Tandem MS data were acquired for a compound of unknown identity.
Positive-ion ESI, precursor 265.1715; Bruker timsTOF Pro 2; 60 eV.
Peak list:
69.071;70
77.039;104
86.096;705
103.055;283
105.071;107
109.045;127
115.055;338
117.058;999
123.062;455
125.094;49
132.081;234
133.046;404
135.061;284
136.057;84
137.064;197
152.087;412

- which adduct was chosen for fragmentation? [M+H]+
- Formula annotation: C15H21FN2O
- Deduced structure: CCCCC(N)C(=O)N1CCc2c(F)cccc2C1
